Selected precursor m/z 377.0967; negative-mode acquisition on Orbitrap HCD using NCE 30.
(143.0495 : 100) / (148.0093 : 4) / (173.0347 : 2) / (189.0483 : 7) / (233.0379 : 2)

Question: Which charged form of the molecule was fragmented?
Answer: [M-H]-
Question: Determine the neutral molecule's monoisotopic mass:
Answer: 378.1038
Question: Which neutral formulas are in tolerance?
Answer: C21H18N2O3S (+0.4 ppm), C29H14O (-1.3 ppm), C14H28Cl2O5S (+1.4 ppm), C16H21F3N2OS2 (-2.0 ppm); 77 CHNOPSFCl formulas within 5 ppm
Question: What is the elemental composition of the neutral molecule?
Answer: C21H18N2O3S
Question: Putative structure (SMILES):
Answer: O=C(O)Cn1c(SCCOc2cccc3ccccc23)nc2ccccc21
